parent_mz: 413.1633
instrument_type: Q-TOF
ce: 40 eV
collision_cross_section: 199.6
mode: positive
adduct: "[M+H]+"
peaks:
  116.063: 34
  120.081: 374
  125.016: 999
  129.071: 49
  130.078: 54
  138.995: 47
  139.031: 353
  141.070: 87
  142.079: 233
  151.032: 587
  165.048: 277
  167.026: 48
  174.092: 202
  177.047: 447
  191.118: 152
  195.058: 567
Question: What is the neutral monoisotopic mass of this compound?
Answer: 412.1554
Question: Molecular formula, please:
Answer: C23H25ClN2O3
Question: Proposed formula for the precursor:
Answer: C23H26ClN2O3+
Question: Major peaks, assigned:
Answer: 195.058 C11H12ClO+, 177.047 C11H10Cl+, 165.048 C10H10Cl+, 151.032 C9H8Cl+, 142.079 C11H10+, 139.031 C8H8Cl+, 125.016 C7H6Cl+, 120.081 C8H10N+
Question: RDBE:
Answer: 12
Question: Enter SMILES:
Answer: Cc1ccc(N2CCC(NC(=O)C3(c4ccccc4Cl)CCOCC3)C2=O)cc1
